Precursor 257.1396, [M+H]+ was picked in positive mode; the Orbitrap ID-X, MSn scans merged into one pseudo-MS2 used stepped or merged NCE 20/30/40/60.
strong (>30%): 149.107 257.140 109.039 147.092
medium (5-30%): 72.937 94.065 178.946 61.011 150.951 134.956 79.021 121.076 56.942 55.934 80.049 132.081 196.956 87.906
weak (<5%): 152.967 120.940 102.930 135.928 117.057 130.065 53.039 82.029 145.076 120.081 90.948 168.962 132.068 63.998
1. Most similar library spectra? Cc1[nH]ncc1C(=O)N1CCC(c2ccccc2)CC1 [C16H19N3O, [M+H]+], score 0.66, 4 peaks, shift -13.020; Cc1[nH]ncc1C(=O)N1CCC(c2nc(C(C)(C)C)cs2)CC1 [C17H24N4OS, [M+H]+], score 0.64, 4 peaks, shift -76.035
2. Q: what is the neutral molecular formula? C14H16N4O
3. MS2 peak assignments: 149.107 C9H13N2+; 147.092 C9H11N2+; 121.076 C7H9N2+; 109.039 C5H5N2O+; 94.065 C6H8N+
4. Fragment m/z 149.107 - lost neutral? C5H4N2O
5. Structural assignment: C1CCN(C(=O)c2cn[nH]c2C)C1c1cccnc1
